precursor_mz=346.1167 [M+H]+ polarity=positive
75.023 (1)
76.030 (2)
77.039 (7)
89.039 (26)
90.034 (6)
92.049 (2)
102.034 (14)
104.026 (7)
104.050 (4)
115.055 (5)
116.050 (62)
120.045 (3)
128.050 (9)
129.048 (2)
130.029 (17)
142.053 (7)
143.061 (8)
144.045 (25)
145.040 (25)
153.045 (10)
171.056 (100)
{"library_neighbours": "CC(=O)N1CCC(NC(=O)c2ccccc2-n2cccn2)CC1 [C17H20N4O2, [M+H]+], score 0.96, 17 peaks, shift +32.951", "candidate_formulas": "C18H14F3N3O (+1.5 ppm), C12H16FN5O6 (+2.8 ppm), C11H20FNO10 (+6.7 ppm); 76 CHNOPSFCl formulas within 10 ppm", "formula": "C18H14F3N3O", "precursor_ion": "C18H15F3N3O+", "fragments": "171.056 C10H7N2O+; 130.029 C8H4NO+; 116.050 C8H6N+; 102.034 C7H4N+; 89.039 C7H5+", "groups": "amide, benzene ring, pyrazole, trifluoromethyl", "smiles": "O=C(NCc1cccc(C(F)(F)F)c1)c1ccccc1-n1cccn1", "instrument": "Bruker timsTOF Pro 2", "collision_energy": "60 eV", "ccs": "173.8"}
